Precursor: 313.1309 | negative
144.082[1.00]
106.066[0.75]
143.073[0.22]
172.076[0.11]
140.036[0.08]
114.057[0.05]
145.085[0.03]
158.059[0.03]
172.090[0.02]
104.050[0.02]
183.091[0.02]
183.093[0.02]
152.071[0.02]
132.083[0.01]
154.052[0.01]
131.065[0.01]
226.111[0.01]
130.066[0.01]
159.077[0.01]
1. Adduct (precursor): [M-H]-
2. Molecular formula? C16H18N4O3
3. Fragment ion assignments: 140.036 C6H6NO3-; 114.057 C5H8NO2-
4. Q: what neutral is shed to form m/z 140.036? C10H11N3
5. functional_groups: carboxylic acid, amide, benzene ring
6. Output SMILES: Cc1ccc(-n2nnc(C(=O)NC(C(=O)O)C3CC3)c2C)cc1
7. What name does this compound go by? 2-cyclopropyl-2-{[5-methyl-1-(4-methylphenyl)-1H-1,2,3-triazol-4-yl]formamido}acetic acid
8. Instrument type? Bruker timsTOF Pro 2
9. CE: 40 eV
10. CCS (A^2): 189.2
